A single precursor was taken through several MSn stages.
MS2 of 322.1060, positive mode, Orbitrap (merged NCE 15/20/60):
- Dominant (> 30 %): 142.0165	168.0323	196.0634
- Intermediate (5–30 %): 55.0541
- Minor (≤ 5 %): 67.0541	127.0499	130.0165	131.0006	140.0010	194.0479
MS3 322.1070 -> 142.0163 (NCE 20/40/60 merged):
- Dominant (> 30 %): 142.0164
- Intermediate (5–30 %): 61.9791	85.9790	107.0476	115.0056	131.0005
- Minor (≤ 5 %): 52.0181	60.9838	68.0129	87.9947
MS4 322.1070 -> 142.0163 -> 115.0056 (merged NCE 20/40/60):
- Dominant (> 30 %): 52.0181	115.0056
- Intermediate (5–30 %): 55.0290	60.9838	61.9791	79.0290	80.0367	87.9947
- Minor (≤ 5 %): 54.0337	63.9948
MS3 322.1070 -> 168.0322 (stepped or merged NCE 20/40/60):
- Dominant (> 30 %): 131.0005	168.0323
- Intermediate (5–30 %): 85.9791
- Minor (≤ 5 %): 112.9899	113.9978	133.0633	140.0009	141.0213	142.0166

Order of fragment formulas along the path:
C14H17ClN5O2+ -(C9H12N2O2)-> C5H5ClN3+ -(CHN)-> C4H4ClN2+
C14H17ClN5O2+ -(C7H10N2O2)-> C7H7ClN3+
adduct: [M+H]+
formula: C14H16ClN5O2
smiles: C1CC(Oc2ncc(OC)cn2)CCN1c1ncc(Cl)cn1
name: 5-chloro-2-{4-[(5-methoxypyrimidin-2-yl)oxy]piperidin-1-yl}pyrimidine
